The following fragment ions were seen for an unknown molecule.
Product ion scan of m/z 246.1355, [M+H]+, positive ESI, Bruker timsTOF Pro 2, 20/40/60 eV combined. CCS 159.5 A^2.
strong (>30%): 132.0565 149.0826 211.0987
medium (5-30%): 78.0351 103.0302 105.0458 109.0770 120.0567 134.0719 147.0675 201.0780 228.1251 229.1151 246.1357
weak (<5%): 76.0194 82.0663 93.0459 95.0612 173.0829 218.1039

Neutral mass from [M+H]+: 246.1355 - 1.0073 = 245.1282 Da.
Got 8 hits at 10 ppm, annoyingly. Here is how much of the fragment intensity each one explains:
C12H15N5O +2.3 ppm, 74%
C10H20N3O2P -4.4 ppm, 57%
C11H19NO5 +7.8 ppm, 27%
Consensus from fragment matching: C12H15N5O (+2.3 ppm error, RDBE 8).
Observed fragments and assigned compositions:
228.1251 C12H14N5+, loss of water (H2O)
211.0987 C12H11N4+, loss of H5NO
201.0780 C10H9N4O+, loss of C2H7N
149.0826 C7H9N4+, loss of C5H7NO
147.0675 C7H7N4+, loss of C5H9NO
132.0565 C7H6N3+, loss of C5H10N2O
103.0302 C6H3N2+, loss of C6H13N3O
Assigned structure C(NC(=O)C1(N)CCC1)c1nc2cccnc2[nH]1; molecular formula C12H15N5O.
